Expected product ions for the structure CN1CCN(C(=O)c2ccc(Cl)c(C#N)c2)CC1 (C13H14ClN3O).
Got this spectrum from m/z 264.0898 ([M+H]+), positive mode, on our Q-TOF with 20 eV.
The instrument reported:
BIG PEAKS | 163.9906	221.0484	264.0903
MID-SIZE PEAKS | 99.0918	207.0326	233.0481
CCS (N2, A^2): 169.9
